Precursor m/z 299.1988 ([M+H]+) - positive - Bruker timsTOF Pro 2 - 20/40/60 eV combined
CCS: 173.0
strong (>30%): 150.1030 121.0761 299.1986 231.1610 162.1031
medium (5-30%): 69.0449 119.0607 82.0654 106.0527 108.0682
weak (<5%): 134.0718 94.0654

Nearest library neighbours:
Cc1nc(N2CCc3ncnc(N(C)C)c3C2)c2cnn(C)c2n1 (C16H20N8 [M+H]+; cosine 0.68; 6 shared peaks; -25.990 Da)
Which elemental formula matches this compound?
C16H22N6
Assign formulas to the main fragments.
231.1610 C13H19N4+; 162.1031 C9H12N3+; 150.1030 C8H12N3+; 121.0761 C7H9N2+; 69.0449 C3H5N2+
Molecular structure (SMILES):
c1c[nH]c(C2CCCN2Cc2nnc(C3CC3)n2C2CC2)n1
